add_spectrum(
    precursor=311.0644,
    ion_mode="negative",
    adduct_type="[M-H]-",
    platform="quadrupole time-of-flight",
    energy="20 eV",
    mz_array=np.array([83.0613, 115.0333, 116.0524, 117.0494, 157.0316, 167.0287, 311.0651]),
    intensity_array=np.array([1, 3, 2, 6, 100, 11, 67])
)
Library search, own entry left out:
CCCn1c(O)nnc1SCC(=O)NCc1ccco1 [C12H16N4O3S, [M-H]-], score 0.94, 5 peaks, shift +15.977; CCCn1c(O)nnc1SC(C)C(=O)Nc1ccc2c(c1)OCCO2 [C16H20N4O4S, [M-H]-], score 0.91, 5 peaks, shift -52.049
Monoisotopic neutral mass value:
312.0715
Candidate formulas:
C12H16N4O2S2 (+0.7 ppm), C9H12ClF3N6O (+1.1 ppm), C14H11F3N2O3 (-1.6 ppm), C9H14F2N4O4S (+4.1 ppm), C9H15ClF2N6S (-6.0 ppm); 71 CHNOPSFCl formulas within 10 ppm
Predicted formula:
C12H16N4O2S2
Compound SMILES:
CCCn1c(O)nnc1SCC(=O)NCc1cccs1
